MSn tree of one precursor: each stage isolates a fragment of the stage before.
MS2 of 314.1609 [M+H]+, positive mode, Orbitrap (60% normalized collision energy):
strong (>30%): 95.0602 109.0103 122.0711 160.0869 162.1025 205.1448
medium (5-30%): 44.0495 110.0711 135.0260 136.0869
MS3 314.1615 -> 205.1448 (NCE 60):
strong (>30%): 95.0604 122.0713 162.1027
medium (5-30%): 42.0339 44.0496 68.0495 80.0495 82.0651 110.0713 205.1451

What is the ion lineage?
C16H20N5O2+ -(C5H3NO2)-> C11H17N4+
{"formula": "C16H19N5O2", "smiles": "O=C(c1cc(C)on1)N1CC2CN(c3ccc(C)nn3)CC2C1"}
